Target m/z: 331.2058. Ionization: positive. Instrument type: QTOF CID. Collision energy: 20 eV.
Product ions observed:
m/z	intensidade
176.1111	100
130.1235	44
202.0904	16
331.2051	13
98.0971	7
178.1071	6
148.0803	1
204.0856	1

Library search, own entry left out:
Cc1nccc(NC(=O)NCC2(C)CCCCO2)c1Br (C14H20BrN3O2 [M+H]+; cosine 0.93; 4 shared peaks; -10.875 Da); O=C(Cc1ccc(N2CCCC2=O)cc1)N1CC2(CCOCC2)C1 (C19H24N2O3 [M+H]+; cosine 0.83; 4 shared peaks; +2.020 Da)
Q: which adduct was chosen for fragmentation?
[M+H]+
Which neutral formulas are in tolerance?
C16H30N2O3S (+2.5 ppm), C17H23FN6 (+5.2 ppm), C16H30F4S (-5.8 ppm), C9H27FN8O2S (+7.1 ppm), C13H26N6O4 (-9.2 ppm); 24 CHNOPSFCl formulas within 10 ppm
Empirical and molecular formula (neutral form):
C16H30N2O3S
Annotate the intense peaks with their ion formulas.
202.0904 C9H16NO2S+, 176.1111 C8H18NOS+, 130.1235 C7H16NO+, 98.0971 C6H12N+
Which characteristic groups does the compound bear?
urea
In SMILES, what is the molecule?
CCS(=O)C1CCCCC1NC(=O)NCCC1CCCCO1
